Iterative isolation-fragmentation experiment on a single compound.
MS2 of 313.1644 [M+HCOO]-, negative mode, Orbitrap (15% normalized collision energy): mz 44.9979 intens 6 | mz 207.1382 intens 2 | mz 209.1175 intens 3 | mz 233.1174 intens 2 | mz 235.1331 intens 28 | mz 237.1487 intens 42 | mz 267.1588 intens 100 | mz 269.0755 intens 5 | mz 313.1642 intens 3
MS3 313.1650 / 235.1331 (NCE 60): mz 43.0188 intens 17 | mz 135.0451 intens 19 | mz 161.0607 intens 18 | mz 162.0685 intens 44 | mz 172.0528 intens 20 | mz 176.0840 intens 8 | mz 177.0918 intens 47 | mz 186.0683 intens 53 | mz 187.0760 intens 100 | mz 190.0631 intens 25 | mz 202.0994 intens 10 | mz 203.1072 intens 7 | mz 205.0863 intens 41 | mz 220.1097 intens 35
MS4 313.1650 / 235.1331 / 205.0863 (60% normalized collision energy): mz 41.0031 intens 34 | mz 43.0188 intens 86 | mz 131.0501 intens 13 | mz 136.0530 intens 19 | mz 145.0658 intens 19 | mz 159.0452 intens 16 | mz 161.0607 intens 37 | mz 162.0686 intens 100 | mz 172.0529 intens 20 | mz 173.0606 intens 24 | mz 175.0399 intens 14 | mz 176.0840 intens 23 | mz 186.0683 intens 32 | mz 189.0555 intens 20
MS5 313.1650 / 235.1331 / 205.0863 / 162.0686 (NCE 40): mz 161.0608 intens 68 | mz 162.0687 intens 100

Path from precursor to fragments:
C16H25O6-, minus C2H6O3 gives C14H19O3-, minus C2H6 gives C12H13O3-, minus C2H3O gives C10H10O2-
1. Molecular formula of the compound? C15H24O4
2. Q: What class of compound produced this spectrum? Organic oxygen compounds > Organooxygen compounds > Carbonyl compounds
3. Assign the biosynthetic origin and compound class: Terpenoids > Sesquiterpenoids > Drimane sesquiterpenoids
4. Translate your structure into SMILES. CC1=CC(=O)C2C(C)(C)CC(O)CC2(C)C1(O)CO
5. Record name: Ustusol b
